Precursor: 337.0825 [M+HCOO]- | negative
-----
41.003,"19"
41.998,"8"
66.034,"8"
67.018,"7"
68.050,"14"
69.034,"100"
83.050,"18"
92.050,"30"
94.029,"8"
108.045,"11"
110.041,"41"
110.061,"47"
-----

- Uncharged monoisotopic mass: 292.0859
- Formula: C14H13FN2O4
- Any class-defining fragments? 41.998 = cyanate
- Hydrogen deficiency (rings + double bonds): 9
- What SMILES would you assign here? Cc1noc(C)c1CC(=O)Nc1ccc(F)c(C(=O)O)c1
- MS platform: Orbitrap ID-X
- CE: NCE 60
